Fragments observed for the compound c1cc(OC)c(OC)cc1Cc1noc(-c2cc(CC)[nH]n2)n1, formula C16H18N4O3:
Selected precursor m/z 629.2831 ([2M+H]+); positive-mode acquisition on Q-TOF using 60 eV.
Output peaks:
(123.0556, 100%);(151.0757, 69%);(193.0980, 27%);(194.0808, 5%);(176.0707, 3%);(194.0847, 3%);(124.0547, 2%).
